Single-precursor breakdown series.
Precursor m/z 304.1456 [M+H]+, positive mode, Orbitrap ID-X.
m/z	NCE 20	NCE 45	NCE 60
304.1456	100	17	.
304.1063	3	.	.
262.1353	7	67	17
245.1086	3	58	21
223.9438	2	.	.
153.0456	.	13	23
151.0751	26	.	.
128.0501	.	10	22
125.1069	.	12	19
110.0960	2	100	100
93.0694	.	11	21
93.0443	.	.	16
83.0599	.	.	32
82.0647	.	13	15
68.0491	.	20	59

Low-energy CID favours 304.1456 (C16H19FN3O2+), whereas high-energy CID favours 110.0960 (C7H12N+).
What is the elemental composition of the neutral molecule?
C16H18FN3O2
2D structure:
CC(=O)N1CC2CC(C)N(c3nc4ccc(F)cc4o3)C2C1
Molecule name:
1-[1-(6-fluoro-1,3-benzoxazol-2-yl)-2-methyl-octahydropyrrolo[2,3-c]pyrrol-5-yl]ethan-1-one
